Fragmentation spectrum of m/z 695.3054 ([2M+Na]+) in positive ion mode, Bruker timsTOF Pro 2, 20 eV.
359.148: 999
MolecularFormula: C19H20N4O2. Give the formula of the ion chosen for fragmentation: C38H40N8NaO4+. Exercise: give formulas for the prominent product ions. 359.148 C19H20N4NaO2+.
